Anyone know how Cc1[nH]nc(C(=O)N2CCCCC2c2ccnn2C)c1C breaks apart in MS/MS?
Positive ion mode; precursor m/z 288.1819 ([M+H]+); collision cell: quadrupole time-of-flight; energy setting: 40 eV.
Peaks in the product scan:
Major (above 30% of base peak): 123.0562 [C6H7N2O+]
Moderate (5-30%): 84.0818 [C5H10N+] 149.1082 [C9H13N2+]
Minor (below 5%): 83.0615 [C4H7N2+] 95.0611 [C5H7N2+]
